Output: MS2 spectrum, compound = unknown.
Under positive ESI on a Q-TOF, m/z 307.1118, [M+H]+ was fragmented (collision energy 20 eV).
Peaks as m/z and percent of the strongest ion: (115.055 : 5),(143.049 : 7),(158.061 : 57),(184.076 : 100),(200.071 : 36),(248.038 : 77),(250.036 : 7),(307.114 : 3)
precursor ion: C15H19N2O3S+
fragments: 248.038 C12H10NO3S+; 184.076 C12H10NO+
formula: C15H18N2O3S
groups: amide; sulfonamide; benzene ring
smiles: O=S(=O)(c1ccc(NC(C)=O)c2ccccc12)N(C)CC
name: N-{4-[ethyl(methyl)sulfamoyl]naphthalen-1-yl}acetamide
